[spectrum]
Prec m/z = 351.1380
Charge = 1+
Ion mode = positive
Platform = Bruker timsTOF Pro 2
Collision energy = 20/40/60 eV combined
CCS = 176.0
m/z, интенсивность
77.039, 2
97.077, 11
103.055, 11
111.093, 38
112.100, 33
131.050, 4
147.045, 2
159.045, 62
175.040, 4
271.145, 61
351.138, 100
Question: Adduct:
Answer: [M+H]+
Question: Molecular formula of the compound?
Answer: C17H22N2O4S
Question: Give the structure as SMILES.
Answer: CC1CN(C(=O)c2oc3ccccc3c2CS(C)(=O)=O)CC(C)N1
